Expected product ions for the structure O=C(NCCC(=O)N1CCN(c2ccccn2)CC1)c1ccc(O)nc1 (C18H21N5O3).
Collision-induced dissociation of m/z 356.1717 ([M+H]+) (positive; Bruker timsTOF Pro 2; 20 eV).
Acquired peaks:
strong (>30%): 164.119 [C9H14N3+] 193.061 [C9H9N2O3+] 356.172 [C18H22N5O3+]
medium (5-30%): 122.024 [C6H4NO2+] 151.050 [C7H7N2O2+] 218.129 [C12H16N3O+] 235.156 [C12H19N4O+]
weak (<5%): 121.076 [C7H9N2+]
